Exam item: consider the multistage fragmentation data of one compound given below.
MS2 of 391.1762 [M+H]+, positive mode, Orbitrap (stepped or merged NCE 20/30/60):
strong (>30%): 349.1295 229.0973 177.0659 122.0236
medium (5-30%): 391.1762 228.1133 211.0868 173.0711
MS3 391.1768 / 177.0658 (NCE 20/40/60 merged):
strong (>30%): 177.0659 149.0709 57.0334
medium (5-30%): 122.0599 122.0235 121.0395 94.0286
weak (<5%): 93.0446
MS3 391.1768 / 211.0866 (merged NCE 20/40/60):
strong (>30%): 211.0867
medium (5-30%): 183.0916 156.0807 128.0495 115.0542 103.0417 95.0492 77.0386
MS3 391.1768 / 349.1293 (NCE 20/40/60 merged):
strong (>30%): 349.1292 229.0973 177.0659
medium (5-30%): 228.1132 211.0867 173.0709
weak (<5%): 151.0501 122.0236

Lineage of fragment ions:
C22H23N4O3+, minus C13H14N2O gives C9H9N2O2+
C22H23N4O3+, minus C9H12N2O2 gives C13H11N2O+
C22H23N4O3+, minus C3H6 gives C19H17N4O3+
{"formula": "C22H22N4O3", "smiles": "CC(C)Oc1ccc(C(=O)N2CC(n3nc(-c4ccccc4)ccc3=O)C2)cn1"}
